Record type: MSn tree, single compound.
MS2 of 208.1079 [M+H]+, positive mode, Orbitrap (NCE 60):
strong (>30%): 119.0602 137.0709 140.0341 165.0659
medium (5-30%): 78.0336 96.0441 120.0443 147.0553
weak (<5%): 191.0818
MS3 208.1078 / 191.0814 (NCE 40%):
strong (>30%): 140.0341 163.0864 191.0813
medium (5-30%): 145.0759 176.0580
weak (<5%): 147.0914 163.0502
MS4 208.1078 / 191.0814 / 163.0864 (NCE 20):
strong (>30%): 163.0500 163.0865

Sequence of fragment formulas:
C10H14N3O2+, minus H3N gives C10H11N2O2+, minus CO gives C9H11N2O+
Q: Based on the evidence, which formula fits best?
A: C10H13N3O2
Q: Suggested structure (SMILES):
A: O=C(O)c1ccc(N2CCNCC2)nc1
